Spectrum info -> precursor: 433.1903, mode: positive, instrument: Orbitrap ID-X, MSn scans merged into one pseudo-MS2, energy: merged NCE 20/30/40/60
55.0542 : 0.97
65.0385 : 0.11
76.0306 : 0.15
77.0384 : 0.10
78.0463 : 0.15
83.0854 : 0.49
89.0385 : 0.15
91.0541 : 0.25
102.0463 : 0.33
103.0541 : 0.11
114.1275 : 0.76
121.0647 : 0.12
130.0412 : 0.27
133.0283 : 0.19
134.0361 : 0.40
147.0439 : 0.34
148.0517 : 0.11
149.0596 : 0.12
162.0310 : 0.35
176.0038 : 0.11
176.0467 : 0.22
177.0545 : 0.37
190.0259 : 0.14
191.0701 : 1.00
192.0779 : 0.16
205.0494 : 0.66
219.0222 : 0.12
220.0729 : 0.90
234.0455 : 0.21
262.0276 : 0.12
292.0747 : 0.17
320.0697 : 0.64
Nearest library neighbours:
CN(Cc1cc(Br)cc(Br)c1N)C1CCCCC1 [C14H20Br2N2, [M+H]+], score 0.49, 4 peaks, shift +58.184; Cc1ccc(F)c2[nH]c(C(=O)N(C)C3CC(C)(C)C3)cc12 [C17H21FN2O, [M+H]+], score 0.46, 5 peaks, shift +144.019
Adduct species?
[M+H]+
Exact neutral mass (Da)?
432.1831
Elemental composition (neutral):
C21H28N4O4S
Identify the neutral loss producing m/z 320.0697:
C7H15N
Total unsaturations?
10
Structure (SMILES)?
COc1ccc(C(c2sc3ncnn3c2O)N(C)C2CCCCC2)c(OC)c1OC
